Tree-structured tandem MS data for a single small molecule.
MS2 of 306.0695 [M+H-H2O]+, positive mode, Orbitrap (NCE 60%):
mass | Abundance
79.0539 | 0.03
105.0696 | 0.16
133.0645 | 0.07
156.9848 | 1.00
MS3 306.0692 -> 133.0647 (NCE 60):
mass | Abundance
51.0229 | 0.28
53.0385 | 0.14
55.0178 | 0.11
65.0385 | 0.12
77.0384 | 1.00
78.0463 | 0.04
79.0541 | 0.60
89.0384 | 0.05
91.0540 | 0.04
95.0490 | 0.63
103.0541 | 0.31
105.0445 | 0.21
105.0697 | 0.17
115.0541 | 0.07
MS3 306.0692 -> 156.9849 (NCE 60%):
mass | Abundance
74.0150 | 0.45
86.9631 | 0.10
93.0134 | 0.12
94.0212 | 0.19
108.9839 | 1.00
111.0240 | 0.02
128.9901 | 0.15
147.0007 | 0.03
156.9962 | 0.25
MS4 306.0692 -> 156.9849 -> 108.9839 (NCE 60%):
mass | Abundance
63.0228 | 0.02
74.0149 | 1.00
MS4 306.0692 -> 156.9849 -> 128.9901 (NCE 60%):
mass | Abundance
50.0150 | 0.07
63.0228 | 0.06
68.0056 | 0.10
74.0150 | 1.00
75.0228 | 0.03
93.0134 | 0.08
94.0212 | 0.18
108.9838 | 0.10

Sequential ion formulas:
C16H14ClFNO2+ -(C7H5ClFNO)-> C9H9O+
C16H14ClFNO2+ -(C9H11NO)-> C7H3ClFO+ -(CHFO)-> C6H2Cl+
C16H14ClFNO2+ -(C9H11NO)-> C7H3ClFO+ -(CO)-> C6H3ClF+
Formula: C16H15ClFNO3
Smiles: O=C(NCC1(O)CCCc2occc21)c1c(F)cccc1Cl
